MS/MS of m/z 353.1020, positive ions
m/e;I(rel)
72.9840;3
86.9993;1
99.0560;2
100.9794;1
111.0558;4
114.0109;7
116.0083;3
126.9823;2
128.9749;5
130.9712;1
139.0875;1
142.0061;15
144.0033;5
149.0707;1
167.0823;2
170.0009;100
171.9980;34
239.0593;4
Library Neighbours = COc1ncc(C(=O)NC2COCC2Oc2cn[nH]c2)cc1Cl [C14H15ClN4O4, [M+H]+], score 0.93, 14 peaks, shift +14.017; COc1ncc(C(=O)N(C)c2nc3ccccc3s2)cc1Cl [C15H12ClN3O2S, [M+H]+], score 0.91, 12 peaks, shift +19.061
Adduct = [M+H]+
Formula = C15H17ClN4O4
Fragments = 239.0593 C11H12ClN2O2+, 170.0009 C7H5ClNO2+, 142.0061 C6H5ClNO+, 114.0109 C5H5ClN+, 111.0558 C5H7N2O+
Rdbe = 9
Smiles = COc1ncc(C(=O)NC2COCC2Oc2cnn(C)c2)cc1Cl
Instrument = Bruker timsTOF Pro 2
Collision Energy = 40 eV
Ccs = 184.6
